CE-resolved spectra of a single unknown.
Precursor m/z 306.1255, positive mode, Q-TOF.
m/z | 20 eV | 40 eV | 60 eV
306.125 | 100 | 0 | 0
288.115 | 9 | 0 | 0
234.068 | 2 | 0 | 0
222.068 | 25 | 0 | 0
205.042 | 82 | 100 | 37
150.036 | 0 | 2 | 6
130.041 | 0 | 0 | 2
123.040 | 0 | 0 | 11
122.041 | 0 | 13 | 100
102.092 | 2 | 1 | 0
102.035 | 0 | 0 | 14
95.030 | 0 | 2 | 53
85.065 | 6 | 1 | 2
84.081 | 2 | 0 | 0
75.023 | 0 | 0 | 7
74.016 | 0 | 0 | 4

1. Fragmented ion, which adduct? [M+H]+
2. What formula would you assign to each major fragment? 222.068 C10H9FN3O2+, 205.042 C10H6FN2O2+, 95.030 C6H4F+
3. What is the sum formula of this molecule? C15H16FN3O3
4. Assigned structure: c1(O)cn(-c2ccccc2F)nc1C(=O)NCC1CCCO1
